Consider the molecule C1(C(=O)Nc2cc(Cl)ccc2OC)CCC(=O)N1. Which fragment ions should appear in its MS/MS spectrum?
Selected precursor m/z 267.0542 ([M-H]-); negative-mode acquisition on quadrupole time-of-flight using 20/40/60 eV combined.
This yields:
abundant (> 30 %) at m/z 167.9860 [C7H3ClNO2-] 267.0543 [C12H12ClN2O3-].
less abundant (5–30 %) at m/z 132.0095 [C7H2NO2-] 140.9993 235.0284 [C11H8ClN2O2-].
low abundance (≤ 5 %) at m/z 151.9908 [C7H3ClNO-] 156.0226 [C7H7ClNO-] 252.0305 [C11H9ClN2O3-].
Ion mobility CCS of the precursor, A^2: 159.1
